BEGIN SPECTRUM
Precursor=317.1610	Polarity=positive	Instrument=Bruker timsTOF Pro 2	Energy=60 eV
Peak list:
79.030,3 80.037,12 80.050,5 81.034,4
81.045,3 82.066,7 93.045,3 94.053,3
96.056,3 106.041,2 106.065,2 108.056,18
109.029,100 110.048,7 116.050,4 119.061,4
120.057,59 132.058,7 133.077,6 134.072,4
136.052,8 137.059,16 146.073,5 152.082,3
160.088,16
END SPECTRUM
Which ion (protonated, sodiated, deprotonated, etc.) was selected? [M+H]+
Composition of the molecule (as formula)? C16H20N4O3
Substructure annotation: amide; methoxy; aniline nitrogen; pyrrolidine; furan; pyrimidine
Assigned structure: COC1CC(CNC(=O)c2occc2C)N(c2ccncn2)C1
Compound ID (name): N-{[(2R,4R)-4-methoxy-1-(pyrimidin-4-yl)pyrrolidin-2-yl]methyl}-3-methylfuran-2-carboxamide
